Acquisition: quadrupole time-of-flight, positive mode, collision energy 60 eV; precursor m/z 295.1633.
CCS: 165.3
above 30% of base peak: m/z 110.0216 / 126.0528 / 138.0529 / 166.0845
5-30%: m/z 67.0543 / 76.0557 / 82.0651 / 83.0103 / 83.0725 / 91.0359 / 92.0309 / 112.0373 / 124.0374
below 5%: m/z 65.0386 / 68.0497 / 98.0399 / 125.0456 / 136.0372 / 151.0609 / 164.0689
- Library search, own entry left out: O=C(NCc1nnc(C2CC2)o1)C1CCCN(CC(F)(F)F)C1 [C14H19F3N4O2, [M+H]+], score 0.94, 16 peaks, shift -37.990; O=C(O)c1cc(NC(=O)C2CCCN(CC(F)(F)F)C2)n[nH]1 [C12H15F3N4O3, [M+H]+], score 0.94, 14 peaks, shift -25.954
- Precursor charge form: [M+H]+
- Possible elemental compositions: C15H25ClF2O (-0.6 ppm), C13H21F3N2O2 (+1.7 ppm), C16H20F2N2O (+5.6 ppm), C15H28ClFS (-8.2 ppm), C13H27ClN2OS (+9.4 ppm); 20 CHNOPSFCl formulas within 10 ppm
- Neutral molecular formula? C13H21F3N2O2
- Annotated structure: CC1(O)CC(NC(=O)C2CCCN(CC(F)(F)F)C2)C1
- Identify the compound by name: N-[(1r,3s)-3-hydroxy-3-methylcyclobutyl]-1-(2,2,2-trifluoroethyl)piperidine-3-carboxamide
